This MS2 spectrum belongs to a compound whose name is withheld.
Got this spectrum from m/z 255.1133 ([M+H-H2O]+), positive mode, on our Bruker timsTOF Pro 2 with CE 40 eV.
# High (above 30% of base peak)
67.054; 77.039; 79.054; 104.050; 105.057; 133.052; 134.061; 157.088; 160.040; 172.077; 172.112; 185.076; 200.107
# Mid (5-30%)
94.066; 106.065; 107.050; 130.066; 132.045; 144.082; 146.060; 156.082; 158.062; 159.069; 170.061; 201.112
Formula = C15H16N2O3
Groups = carboxylic acid; amide; nitrile; benzene ring
Smiles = Cc1ccc(C(=O)O)cc1NC(=O)C1(C#N)CCCC1
